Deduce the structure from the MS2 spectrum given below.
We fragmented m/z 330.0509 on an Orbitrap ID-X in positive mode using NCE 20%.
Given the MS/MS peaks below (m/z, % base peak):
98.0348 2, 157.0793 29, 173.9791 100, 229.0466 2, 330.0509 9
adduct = [M+H]+
formula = C11H15N5OS3
name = 2-[(5-amino-1,3,4-thiadiazol-2-yl)sulfanyl]-N-(4-tert-butyl-1,3-thiazol-2-yl)acetamide
smiles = CC(C)(C)c1csc(NC(=O)CSc2nnc(N)s2)n1
